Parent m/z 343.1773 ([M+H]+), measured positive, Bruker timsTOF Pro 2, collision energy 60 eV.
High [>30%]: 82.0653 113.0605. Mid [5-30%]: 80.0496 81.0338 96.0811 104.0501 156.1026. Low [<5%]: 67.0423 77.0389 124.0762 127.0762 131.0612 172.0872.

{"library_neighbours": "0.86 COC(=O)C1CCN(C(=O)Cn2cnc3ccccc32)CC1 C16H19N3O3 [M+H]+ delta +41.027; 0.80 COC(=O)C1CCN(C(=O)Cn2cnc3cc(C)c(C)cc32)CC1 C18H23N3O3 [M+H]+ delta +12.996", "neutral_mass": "342.1692", "formula": "C18H22N4O3", "smiles": "c1(-c2nc(C)nn2CC(=O)N2CCC(C(=O)OC)CC2)ccccc1", "name": "methyl 1-[2-(3-methyl-5-phenyl-1H-1,2,4-triazol-1-yl)acetyl]piperidine-4-carboxylate"}
